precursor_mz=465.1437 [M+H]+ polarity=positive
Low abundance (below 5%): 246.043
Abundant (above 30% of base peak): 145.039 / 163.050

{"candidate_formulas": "C23H21ClN6O3 (+0.1 ppm), C13H27ClF2N8O2S2 (+2.0 ppm), C19H28O11S (+2.6 ppm), C13H26F5N2O8P (+3.7 ppm); 170 CHNOPSFCl formulas within 5 ppm", "formula": "C23H21ClN6O3", "fragments": "246.043 C12H9ClN3O+; 163.050 C8H7N2O2+; 145.039 C8H5N2O+", "smiles": "COCCOc1nc(-c2ccc(Cl)nc2)nc2c1CN(C(=O)c1ncn3ccccc13)CC2", "name": "THPP-1", "instrument": "Orbitrap ID-X", "collision_energy": "NCE 20/30/60 merged"}
